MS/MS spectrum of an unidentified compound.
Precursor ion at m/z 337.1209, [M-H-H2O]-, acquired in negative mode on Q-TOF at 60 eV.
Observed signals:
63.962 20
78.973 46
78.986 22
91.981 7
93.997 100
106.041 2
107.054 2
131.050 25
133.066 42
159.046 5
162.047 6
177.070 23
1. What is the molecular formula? C16H24N2O5S
2. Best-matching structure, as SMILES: COC(=O)c1ccc(CN(C)S(=O)(=O)N2CC(C)OC(C)C2)cc1
